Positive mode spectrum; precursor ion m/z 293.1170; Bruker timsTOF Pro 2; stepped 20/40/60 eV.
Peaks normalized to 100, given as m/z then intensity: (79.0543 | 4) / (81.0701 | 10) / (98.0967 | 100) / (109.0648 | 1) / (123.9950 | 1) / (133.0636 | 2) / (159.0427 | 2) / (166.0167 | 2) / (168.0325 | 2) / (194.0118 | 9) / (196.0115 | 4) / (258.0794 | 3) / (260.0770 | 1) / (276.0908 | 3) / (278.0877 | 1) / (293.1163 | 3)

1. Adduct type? [M+H]+
2. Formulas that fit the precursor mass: C9H14F2N6O3 (+0.6 ppm), C14H17ClN4O (+2.2 ppm), C7H13F5N6O (+9.0 ppm); 40 CHNOPSFCl formulas within 10 ppm
3. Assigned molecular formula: C14H17ClN4O
4. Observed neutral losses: H3N (ammonia) to 276.0908
5. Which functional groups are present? amide, primary amine, benzene ring, pyrazole, aryl chloride
6. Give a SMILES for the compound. NC1(C(=O)Nc2n[nH]c3c(Cl)cccc23)CCCCC1
7. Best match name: 1-amino-N-(7-chloro-1H-indazol-3-yl)cyclohexane-1-carboxamide
